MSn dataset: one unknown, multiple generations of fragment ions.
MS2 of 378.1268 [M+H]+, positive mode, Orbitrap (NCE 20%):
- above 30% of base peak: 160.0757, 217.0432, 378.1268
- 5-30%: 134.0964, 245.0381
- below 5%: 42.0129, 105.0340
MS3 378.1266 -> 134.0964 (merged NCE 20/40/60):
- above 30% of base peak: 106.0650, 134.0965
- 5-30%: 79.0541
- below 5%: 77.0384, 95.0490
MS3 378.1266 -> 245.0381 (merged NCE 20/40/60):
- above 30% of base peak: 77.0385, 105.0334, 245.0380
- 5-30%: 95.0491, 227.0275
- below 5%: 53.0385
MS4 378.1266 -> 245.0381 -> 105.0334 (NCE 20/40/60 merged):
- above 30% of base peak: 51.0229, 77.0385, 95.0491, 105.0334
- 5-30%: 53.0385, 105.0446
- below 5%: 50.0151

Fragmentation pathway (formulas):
C21H20N3O2S+ -(C12H8N2O2S)-> C9H12N+
C21H20N3O2S+ -(C9H11N)-> C12H9N2O2S+ -(C5H4N2OS)-> C7H5O+
Neutral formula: C21H19N3O2S. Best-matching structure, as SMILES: O=C(Nc1nc(CC(=O)N2CCCc3ccccc32)cs1)c1ccccc1.
